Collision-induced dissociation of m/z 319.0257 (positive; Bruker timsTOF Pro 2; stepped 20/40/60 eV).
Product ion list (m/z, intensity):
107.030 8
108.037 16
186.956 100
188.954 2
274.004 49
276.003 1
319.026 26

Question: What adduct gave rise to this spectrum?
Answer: [M+H]+
Question: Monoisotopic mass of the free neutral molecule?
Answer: 318.0179
Question: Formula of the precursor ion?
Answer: C12H14BrF2N2O+
Question: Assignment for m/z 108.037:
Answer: C7H5F+
Question: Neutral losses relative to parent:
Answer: CH3NO (formamide (or NH3 + CO)) to 274.004
Question: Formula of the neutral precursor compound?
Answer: C12H13BrF2N2O
Question: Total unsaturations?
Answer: 6
Question: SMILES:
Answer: NC(=O)C1CC(F)CN1Cc1c(F)cccc1Br
